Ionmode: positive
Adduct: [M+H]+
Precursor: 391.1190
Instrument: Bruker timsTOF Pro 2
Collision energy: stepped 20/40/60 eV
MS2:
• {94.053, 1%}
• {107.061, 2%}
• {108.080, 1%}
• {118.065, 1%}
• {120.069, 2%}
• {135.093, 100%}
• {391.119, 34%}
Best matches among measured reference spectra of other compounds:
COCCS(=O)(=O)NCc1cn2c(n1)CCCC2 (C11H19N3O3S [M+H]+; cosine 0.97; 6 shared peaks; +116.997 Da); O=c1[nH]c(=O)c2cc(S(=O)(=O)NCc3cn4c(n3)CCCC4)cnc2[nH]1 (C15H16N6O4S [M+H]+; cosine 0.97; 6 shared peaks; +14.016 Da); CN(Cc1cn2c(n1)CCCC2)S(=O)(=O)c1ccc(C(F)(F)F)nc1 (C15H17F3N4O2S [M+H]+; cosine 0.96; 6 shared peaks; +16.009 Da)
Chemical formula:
C16H18N6O4S
Annotate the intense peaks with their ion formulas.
135.093 C8H11N2+
Structural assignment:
O=c1[nH]c(=O)c2cc(S(=O)(=O)N(C)Cc3cn4c(n3)CCCC4)cnc2[nH]1
